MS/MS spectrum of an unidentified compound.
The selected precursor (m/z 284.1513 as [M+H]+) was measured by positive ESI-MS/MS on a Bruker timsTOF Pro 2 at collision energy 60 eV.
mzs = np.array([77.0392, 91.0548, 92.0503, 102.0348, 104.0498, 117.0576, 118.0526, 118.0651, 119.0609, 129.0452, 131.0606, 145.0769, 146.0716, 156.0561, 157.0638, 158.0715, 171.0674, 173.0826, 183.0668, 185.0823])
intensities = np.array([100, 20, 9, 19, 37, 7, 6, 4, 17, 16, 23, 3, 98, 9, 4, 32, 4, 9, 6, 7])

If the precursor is [M+H]+, then M = 284.1513 - 1.0073 = 283.1440 Da.
A 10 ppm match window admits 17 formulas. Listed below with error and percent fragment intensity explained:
C12H18FN5O2 -1.5 ppm, 80%
C15H17N5O +2.5 ppm, 100%
C13H22N3O2P -3.3 ppm, 80%
Best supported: C15H17N5O, mass error +2.5 ppm, RDBE 10.
Identify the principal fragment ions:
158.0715 C9H8N3+, loss of C6H10N2O
156.0561 C9H6N3+, loss of C6H12N2O
146.0716 C8H8N3+, loss of C7H10N2O
129.0452 C8H5N2+, loss of C7H13N3O
119.0609 C7H7N2+, loss of C8H11N3O
77.0392 C6H5+, loss of C9H13N5O; phenyl
Putative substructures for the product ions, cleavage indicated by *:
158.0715 *Cc1nncn1-c1ccccc1
156.0561 *Cc1nncn1-c1ccccc1
146.0716 *c1nncn1-c1ccccc1
77.0392 *c1ccccc1
With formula C15H17N5O, the structure that explains the spectrum is CCC(C)c1nc(Cc2nncn2-c2ccccc2)no1.
